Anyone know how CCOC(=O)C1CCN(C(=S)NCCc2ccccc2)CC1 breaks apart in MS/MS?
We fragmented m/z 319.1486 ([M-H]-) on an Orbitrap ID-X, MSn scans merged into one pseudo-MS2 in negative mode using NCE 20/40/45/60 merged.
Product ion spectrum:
m/e	43.0186	45.0344	57.9753	59.9912	91.0547	92.0507	110.0608	128.0711	135.0273	156.1024	162.0380	319.1485
I(rel)	3.6	2.7	15.4	5.1	7.6	4.9	10.0	2.7	26.5	5.0	45.9	100.0
assignment	C2H3O-	C2H5O-	CNS-	CH2NS-	C7H7-	C6H6N-	C6H8NO-	C6H10NO2-	-	C8H14NO2-	C9H8NS-	C17H23N2O2S-
